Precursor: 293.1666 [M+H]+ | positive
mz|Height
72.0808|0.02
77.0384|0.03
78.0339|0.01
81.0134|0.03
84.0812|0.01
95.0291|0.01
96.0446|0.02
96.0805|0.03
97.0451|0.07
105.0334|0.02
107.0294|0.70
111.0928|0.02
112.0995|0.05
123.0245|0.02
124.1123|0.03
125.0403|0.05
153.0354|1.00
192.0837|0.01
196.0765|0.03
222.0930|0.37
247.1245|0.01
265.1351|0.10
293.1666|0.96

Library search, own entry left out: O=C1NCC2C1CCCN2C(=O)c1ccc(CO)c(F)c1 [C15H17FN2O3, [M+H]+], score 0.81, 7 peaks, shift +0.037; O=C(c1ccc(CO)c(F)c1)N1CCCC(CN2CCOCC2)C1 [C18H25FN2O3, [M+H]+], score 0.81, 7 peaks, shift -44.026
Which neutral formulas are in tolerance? C18H25ClO (-0.2 ppm), C17H25O2P (+0.4 ppm), C16H21FN2O2 (+2.1 ppm); 14 CHNOPSFCl formulas within 10 ppm
MolecularFormula: C16H21FN2O2
Indicative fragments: 77.0384 = phenyl
Which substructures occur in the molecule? amide, alcohol, tertiary amine, benzene ring, pyrrolidine, aryl fluoride
SMILES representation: O=C(c1ccc(CO)c(F)c1)N1CCC(N2CCCC2)C1
Which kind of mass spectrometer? Bruker timsTOF Pro 2
Which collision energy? 20/40/60 eV combined
CCS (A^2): 169.5
